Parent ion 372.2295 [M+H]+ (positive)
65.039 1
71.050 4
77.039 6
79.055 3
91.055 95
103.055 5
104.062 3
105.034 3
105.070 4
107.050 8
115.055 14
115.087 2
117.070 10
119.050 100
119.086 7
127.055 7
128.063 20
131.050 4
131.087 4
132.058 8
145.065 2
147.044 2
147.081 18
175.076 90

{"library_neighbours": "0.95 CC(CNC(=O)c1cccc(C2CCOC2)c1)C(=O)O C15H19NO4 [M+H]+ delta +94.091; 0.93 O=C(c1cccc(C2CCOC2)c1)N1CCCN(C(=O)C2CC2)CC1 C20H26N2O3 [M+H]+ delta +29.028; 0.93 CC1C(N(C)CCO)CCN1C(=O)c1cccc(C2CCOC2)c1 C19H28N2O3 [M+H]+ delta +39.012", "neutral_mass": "371.2209", "candidate_formulas": "C15H35Cl2N5O (+1.0 ppm), C21H29N3O3 (+3.6 ppm), C19H31F2N3S (+4.2 ppm), C18H31ClFN5 (-8.0 ppm); 41 CHNOPSFCl formulas within 10 ppm", "formula": "C21H29N3O3", "smiles": "CCN1CCN(C2CCN(C(=O)c3cccc(C4CCOC4)c3)CC2)C1=O", "name": "1-ethyl-3-{1-[3-(oxolan-3-yl)benzoyl]piperidin-4-yl}imidazolidin-2-one", "instrument": "Bruker timsTOF Pro 2", "collision_energy": "60 eV"}
